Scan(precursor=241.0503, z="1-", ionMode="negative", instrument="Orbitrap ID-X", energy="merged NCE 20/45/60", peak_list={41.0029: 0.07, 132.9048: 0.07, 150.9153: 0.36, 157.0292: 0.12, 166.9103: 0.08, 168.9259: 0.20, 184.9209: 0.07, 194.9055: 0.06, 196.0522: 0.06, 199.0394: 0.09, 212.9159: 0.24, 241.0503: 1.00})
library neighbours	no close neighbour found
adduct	[M-H]-
candidate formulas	C14H10O4 (-1.4 ppm), C8H11N4O3P (+2.9 ppm), C15H11FS (+4.2 ppm), C7H7FN6O3 (+5.0 ppm); 13 CHNOPSFCl formulas within 5 ppm
formula	C14H10O4
class	Phenylpropanoids and polyketides / 2-arylbenzofuran flavonoids
np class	Shikimates and Phenylpropanoids / Isoflavonoids / 2-arylbenzofurans
smiles	Oc1cc(O)cc(-c2cc3ccc(O)cc3o2)c1
name	Moracin M
main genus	Morus
